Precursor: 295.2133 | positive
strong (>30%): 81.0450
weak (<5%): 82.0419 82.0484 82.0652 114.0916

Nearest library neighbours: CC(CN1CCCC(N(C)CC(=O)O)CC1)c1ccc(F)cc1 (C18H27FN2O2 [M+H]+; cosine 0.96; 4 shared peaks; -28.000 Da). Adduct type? [M+H]+. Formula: C15H26N4O2. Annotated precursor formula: C15H27N4O2+. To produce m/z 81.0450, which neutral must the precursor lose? C11H22N2O2. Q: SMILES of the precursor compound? CNC(=O)C1(COC)CCCN1Cc1ccnn1C(C)C. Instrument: Bruker timsTOF Pro 2. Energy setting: 60 eV. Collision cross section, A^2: 169.3.
